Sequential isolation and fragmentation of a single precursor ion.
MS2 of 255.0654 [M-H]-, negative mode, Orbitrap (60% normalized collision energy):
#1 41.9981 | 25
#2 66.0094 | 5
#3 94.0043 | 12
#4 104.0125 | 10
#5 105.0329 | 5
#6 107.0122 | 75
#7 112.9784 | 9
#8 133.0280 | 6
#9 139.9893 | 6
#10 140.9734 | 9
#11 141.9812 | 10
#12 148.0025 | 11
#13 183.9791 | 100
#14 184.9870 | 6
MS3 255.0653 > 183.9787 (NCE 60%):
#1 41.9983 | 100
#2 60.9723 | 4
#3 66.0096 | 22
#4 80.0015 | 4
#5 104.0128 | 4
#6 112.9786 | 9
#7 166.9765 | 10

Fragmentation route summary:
C10H12ClN4O2- -(C5H11)-> C5HClN4O2-
Elemental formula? C10H13ClN4O2. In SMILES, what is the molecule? CCCCCn1c(=O)[nH]c(=O)c2[nH]c(Cl)nc21.
